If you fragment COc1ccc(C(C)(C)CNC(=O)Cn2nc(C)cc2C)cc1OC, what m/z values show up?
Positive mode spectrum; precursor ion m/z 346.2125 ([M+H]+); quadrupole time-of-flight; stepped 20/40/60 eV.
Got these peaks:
107.0496 7 C7H7O+
109.0766 50 C6H9N2+
123.0446 4 C7H7O2+
124.0522 6
136.0524 10 C6H6N3O+
138.0681 10 C6H8N3O+
151.0759 46
154.0980 10 C7H12N3O+
165.0914 5 C10H13O2+
193.1230 18 C12H17O2+
208.1452 11 C11H18N3O+
346.2133 100 C19H28N3O3+
